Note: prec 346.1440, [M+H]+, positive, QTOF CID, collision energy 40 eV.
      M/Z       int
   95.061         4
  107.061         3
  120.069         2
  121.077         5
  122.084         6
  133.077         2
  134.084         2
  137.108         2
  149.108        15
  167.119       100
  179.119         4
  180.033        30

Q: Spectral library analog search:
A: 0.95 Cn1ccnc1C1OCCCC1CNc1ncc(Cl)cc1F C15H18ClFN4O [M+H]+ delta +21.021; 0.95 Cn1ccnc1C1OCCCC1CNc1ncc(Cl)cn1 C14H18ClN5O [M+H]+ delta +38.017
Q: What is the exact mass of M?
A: 345.1356
Q: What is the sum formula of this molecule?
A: C17H20ClN5O
Q: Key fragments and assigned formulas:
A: 180.033 C8H7ClN3+; 167.119 C9H15N2O+; 149.108 C9H13N2+
Q: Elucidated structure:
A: Cc1c(Cl)cnc(NCC2CCCOC2c2nccn2C)c1C#N
